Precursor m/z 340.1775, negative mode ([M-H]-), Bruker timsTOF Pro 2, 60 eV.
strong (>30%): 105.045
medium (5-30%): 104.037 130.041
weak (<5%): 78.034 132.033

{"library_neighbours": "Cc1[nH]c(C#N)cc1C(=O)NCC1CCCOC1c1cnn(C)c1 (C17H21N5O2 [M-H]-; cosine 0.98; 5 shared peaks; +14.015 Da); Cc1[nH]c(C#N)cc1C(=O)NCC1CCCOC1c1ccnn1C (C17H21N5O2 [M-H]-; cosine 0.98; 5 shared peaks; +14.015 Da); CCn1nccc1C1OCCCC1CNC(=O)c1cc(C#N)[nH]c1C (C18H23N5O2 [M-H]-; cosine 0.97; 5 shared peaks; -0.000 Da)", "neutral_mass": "341.1852", "formula": "C18H23N5O2", "fragments": "130.041 C7H4N3-, 105.045 C6H5N2-, 104.037 C6H4N2-", "smiles": "CCn1cc(C2OCCCC2CNC(=O)c2cc(C#N)[nH]c2C)cn1"}
